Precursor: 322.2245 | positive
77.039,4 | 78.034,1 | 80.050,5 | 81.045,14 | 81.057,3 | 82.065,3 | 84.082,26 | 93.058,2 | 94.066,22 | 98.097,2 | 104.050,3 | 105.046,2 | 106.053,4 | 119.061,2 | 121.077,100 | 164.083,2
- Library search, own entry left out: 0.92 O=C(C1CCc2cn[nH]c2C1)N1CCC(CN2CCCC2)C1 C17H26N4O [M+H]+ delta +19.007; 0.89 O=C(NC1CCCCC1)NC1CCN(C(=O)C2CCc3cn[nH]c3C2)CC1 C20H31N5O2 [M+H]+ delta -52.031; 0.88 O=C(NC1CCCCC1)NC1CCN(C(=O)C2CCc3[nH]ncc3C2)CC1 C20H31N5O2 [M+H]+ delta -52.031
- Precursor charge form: [M+H]+
- Formula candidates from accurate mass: C13H28FN5O3 (-1.2 ppm), C16H27N5O2 (+2.3 ppm), C14H32N3O3P (-2.8 ppm); 10 CHNOPSFCl formulas within 10 ppm
- Neutral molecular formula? C16H27N5O2
- Which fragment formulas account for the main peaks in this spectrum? 121.077 C7H9N2+, 106.053 C6H6N2+, 104.050 C7H6N+, 94.066 C6H8N+, 84.082 C5H10N+, 81.057 C5H7N+, 81.045 C4H5N2+, 80.050 C5H6N+
- Candidate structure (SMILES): CC1C(N(C)CCO)CCN1C(=O)NC1CCCn2nccc21
- Instrument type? Bruker timsTOF Pro 2
- CE: 60 eV
- Collision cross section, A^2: 179.2
